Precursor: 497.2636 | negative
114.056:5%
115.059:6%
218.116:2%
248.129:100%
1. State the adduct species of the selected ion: [2M-H]-
2. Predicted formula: C14H19NO3
3. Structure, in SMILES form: CC(Cc1ccc(O)cc1)NC(=O)C1CCOC1
4. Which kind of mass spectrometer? Bruker timsTOF Pro 2
5. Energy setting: stepped 20/40/60 eV
6. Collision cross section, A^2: 224.9
